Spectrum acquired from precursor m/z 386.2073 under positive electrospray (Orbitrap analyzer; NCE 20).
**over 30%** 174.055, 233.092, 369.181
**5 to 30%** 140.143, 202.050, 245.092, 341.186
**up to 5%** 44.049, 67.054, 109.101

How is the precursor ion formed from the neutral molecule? [M+H]+. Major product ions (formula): 369.181 C21H25N2O4+, 233.092 C12H13N2O3+, 174.055 C10H8NO2+. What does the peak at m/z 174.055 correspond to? C10H8NO2+. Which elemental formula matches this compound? C21H27N3O4. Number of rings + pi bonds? 10. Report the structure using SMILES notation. O=C(CN1C(=O)c2ccc(C)cc2C1=O)N(CCC1CCCCC1)CC(N)=O.
